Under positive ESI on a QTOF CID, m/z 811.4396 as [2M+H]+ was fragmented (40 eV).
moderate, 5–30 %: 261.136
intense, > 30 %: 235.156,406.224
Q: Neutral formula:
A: C23H27N5O2
Q: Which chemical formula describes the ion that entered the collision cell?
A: C46H55N10O4+
Q: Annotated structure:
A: Cc1cc(C)c2cc(C(=O)N3CCCC(n4ncc(N5CCC5)cc4=O)C3)[nH]c2c1
